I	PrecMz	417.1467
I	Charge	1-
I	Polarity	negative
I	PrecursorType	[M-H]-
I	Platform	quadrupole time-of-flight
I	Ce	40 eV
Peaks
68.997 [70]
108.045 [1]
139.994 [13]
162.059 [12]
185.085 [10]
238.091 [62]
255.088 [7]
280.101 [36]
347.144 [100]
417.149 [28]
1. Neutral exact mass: 418.1538
2. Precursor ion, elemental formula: C19H24F3N2O3S-
3. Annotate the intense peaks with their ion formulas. 347.144 C18H23N2O3S-, 238.091 C12H16NO2S-, 162.059 C6H12NO2S-, 139.994 C6H4O2S-, 68.997 CF3-
4. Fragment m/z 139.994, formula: C6H4O2S-
5. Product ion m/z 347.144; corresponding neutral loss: CHF3
6. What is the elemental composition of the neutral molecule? C19H25F3N2O3S
7. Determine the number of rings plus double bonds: 7
8. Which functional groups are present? amide; sulfonamide; benzene ring; piperidine; trifluoromethyl
9. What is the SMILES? CC1CCCCN1S(=O)(=O)c1ccc(C(=O)NC(C)(C2CC2)C(F)(F)F)cc1
10. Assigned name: N-(2-cyclopropyl-1,1,1-trifluoropropan-2-yl)-4-[(2-methylpiperidin-1-yl)sulfonyl]benzamide
